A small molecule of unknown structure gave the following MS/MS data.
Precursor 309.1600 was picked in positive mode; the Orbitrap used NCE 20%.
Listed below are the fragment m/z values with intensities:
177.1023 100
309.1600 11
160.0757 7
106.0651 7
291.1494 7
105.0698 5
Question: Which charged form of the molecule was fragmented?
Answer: [M+H]+
Question: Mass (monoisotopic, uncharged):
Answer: 308.1525
Question: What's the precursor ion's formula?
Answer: C19H21N2O2+
Question: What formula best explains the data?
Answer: C19H20N2O2
Question: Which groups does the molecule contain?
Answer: amide; lactam; benzene ring
Question: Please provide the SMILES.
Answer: Cc1ccccc1CC(=O)NC1CCN(c2ccccc2)C1=O
